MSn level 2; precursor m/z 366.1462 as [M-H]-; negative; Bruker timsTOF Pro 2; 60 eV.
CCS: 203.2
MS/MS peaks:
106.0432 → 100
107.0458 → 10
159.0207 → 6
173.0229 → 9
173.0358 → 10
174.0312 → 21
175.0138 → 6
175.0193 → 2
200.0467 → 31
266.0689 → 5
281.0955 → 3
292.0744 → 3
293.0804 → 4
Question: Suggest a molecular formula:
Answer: C20H21N3O4
Question: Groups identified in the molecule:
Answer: amide; methoxy; aniline nitrogen; benzene ring; morpholine
Question: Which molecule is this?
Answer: 3-methoxy-4-methyl-N-[2-(morpholin-4-yl)-1,3-benzoxazol-5-yl]benzamide
Question: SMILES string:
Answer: COc1cc(C(=O)Nc2ccc3oc(N4CCOCC4)nc3c2)ccc1C
